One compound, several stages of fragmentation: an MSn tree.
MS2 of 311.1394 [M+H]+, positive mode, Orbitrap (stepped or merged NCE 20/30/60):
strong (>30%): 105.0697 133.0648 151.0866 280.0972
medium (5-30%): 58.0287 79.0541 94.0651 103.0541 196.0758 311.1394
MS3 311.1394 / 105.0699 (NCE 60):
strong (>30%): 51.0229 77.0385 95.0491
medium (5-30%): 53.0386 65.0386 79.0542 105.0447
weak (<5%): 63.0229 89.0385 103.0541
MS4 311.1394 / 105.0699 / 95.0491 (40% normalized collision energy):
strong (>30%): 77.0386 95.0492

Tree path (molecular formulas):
C18H19N2O3+, minus C10H10N2O3 gives C8H9+
FORMULA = C18H18N2O3
SMILES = CNC(=O)c1cccc(NC(=O)C2CCOc3ccccc32)c1
